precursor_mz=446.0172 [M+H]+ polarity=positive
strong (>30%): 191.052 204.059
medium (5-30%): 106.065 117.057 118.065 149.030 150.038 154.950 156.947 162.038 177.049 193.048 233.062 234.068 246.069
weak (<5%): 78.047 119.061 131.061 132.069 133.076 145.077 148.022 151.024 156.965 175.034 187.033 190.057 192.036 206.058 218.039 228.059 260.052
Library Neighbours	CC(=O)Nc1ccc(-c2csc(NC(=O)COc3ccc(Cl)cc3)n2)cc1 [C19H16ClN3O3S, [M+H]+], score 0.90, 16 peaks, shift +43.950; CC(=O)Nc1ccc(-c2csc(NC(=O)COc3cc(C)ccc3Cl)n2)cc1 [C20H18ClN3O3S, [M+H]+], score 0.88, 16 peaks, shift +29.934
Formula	C19H16BrN3O3S
Fragments	246.069 C12H12N3OS+; 204.059 C10H10N3S+; 177.049 C9H9N2S+; 162.038 C9H8NS+; 154.950 C6H4Br+; 118.065 C8H8N+; 117.057 C8H7N+; 106.065 C7H8N+
Smiles	CC(=O)Nc1ccc(-c2csc(NC(=O)COc3ccc(Br)cc3)n2)cc1
Instrument	Bruker timsTOF Pro 2
Collision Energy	60 eV
Ccs	208.9
